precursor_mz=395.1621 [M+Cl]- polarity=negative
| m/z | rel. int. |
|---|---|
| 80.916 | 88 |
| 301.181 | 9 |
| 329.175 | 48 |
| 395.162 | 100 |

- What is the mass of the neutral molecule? 360.1937
- Formula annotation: C21H28O5
- Interpret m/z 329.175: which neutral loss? CH3ClO
- Determine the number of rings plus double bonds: 8
- Chemical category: Hydroxysteroids
- What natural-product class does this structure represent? Terpenoids / Steroids / Pregnane steroids
- Identity: cortisone
- Enter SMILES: CC12CCC(=O)C=C1CCC1C2C(=O)CC2(C)C1CCC2(O)C(=O)CO
- Which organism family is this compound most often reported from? Hominidae
- Instrument: Orbitrap ID-X
- Energy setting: NCE 20
